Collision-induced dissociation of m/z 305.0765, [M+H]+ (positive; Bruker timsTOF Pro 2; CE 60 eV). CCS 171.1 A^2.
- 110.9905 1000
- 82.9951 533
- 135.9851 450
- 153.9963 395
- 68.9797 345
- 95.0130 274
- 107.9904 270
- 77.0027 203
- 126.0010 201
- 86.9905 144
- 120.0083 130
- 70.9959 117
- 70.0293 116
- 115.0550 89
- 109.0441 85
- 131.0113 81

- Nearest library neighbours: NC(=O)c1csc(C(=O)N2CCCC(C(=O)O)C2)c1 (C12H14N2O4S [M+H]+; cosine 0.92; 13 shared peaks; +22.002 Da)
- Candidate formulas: C9H19Cl2FN4S (+0.2 ppm), C14H12N2O6 (-1.0 ppm), C15H13FN2O2S (+3.4 ppm), C13H21O2PS2 (-9.3 ppm); 69 CHNOPSFCl formulas within 10 ppm
- Neutral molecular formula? C15H13FN2O2S
- Assign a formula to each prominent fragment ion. 153.9963 C6H4NO2S+; 135.9851 C6H2NOS+; 110.9905 C5H3OS+; 107.9904 C5H2NS+; 82.9951 C4H3S+
- If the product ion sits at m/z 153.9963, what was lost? C9H10FN
- Notes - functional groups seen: amide; benzene ring; thiophene; aryl fluoride
- Inferred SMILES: NC(=O)c1csc(C(=O)NC2(c3cccc(F)c3)CC2)c1
